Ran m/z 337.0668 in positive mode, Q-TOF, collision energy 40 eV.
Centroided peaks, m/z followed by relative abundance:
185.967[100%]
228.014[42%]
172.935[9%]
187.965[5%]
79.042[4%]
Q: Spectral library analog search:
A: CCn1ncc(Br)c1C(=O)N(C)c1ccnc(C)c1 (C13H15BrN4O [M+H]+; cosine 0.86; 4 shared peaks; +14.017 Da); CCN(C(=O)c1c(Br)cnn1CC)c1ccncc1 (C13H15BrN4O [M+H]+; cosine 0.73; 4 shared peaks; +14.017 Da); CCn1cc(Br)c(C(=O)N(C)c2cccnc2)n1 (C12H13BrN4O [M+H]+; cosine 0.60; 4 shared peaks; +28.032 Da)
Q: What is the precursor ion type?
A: [M+H]+
Q: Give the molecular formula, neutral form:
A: C14H17BrN4O
Q: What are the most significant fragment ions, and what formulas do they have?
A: 228.014 C8H11BrN3+; 185.967 C5H5BrN3+; 172.935 C4H2BrN2O+; 79.042 C5H5N+
Q: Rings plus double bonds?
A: 8
Q: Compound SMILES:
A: Cc1cc(N(C)C(=O)c2nn(C(C)C)cc2Br)ccn1
Q: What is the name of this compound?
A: 4-bromo-N-methyl-N-(2-methylpyridin-4-yl)-1-(propan-2-yl)-1H-pyrazole-3-carboxamide
